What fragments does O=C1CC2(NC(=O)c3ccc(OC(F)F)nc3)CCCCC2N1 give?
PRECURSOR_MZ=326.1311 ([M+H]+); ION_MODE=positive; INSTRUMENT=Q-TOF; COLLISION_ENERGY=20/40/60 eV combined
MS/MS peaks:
```text
(138.092,100)
(121.066,10)
(103.055,3)
(95.086,7)
(93.070,5)
(91.055,4)
(79.055,2)
(77.039,4)
```
